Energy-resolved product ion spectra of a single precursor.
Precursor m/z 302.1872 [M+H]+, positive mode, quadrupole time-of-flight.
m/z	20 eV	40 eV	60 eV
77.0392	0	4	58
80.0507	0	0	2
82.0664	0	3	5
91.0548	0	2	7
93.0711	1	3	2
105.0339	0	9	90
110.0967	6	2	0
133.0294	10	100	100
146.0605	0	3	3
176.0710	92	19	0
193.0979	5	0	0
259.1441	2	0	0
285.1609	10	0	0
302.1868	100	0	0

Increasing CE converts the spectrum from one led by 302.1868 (C17H24N3O2+) to one led by 133.0294 (C8H5O2+).
Which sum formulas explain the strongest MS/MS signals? 285.1609 C17H21N2O2+; 176.0710 C10H10NO2+; 133.0294 C8H5O2+; 105.0339 C7H5O+; 77.0392 C6H5+
Assigned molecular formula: C17H23N3O2
Report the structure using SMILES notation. NC1CC(NC(=O)c2cccc3c2OCCNC3)C12CCC2
Known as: N-{3-aminospiro[3.3]heptan-1-yl}-2,3,4,5-tetrahydro-1,4-benzoxazepine-9-carboxamide
